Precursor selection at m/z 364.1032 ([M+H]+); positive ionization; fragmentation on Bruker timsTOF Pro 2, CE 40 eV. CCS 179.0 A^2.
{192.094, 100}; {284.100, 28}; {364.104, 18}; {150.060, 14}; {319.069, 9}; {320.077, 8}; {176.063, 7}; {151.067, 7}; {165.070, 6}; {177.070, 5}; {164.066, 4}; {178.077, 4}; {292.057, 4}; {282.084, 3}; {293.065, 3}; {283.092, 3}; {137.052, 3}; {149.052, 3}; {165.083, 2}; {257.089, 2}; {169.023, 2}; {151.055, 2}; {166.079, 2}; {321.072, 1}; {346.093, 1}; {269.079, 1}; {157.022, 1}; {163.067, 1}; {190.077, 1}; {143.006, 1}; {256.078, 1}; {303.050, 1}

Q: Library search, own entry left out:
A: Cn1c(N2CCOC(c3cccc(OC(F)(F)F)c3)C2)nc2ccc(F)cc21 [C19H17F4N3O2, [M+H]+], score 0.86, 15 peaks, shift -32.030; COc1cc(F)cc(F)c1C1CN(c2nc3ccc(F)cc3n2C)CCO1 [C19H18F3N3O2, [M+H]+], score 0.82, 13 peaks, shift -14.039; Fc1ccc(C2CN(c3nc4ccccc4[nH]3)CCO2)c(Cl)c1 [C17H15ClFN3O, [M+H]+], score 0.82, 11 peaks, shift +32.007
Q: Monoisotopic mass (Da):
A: 363.0950
Q: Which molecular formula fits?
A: C18H16ClF2N3O
Q: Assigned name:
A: 2-[2-(2-chloro-4-fluorophenyl)morpholin-4-yl]-6-fluoro-1-methyl-1H-1,3-benzodiazole
Q: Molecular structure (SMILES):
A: Cn1c(N2CCOC(c3ccc(F)cc3Cl)C2)nc2ccc(F)cc21
